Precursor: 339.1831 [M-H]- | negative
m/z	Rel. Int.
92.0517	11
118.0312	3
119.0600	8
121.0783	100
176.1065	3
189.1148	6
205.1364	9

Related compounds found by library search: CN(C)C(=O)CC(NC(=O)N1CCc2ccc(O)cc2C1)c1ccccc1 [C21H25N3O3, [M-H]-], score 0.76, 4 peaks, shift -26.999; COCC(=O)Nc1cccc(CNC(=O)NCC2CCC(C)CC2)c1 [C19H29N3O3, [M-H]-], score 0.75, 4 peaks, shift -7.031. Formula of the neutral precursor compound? C19H24N4O2. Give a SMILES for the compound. CC(C)CC(=O)Nc1cccc(CNC(=O)NCc2cccnc2)c1. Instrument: Bruker timsTOF Pro 2. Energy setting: 60 eV. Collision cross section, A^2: 183.2.
